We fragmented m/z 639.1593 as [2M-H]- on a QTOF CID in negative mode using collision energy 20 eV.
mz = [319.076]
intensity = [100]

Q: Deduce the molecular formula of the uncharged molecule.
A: C15H16N2O4S
